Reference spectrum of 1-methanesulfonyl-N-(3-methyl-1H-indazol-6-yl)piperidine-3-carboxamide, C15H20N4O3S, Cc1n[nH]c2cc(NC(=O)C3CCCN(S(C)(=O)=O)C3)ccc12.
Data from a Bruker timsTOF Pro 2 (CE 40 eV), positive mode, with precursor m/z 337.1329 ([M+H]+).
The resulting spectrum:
pic 83.0730 / 4 C5H9N+
pic 84.0810 / 34 C5H10N+
pic 107.0608 / 4 C6H7N2+
pic 108.0117 / 7 C2H6NO2S+
pic 121.0761 / 2
pic 131.0610 / 3 C8H7N2+
pic 147.0795 / 10
pic 148.0874 / 100 C8H10N3+
pic 160.0876 / 3 C9H10N3+
pic 162.0589 / 35 C6H12NO2S+
pic 164.0544 / 2
pic 174.0667 / 5 C9H8N3O+
pic 202.0980 / 5 C11H12N3O+
CCS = 181.8
